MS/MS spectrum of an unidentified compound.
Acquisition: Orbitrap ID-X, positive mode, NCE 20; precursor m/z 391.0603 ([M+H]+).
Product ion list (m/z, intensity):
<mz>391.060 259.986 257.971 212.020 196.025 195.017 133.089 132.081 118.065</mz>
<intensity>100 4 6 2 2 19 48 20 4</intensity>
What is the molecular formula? C18H18N2O2S3. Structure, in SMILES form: c1(S(=O)(=O)N2c3ccccc3CC2C)cc(-c2nc(C)cs2)sc1C.
